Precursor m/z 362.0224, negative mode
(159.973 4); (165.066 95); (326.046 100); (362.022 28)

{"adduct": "[M+Cl]-", "formula": "C14H15Cl2N3O2", "fragments": "326.046 C14H14Cl2N3O2-; 159.973 C6H4Cl2N-", "smiles": "c1cc(C(O)CNC(=O)Nc2ccc(Cl)c(Cl)c2)n(C)c1", "instrument": "Orbitrap ID-X", "collision_energy": "15% (normalized)"}
